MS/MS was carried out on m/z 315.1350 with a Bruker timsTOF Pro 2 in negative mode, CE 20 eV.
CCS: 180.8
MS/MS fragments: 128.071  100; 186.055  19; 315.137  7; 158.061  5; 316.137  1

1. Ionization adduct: [M-H]-
2. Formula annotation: C17H20N2O4
3. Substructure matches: carboxylic acid, amide, methoxy, benzene ring, indole, piperidine
4. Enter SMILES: COc1ccc2[nH]cc(CC(=O)N3CCCCC3C(=O)O)c2c1
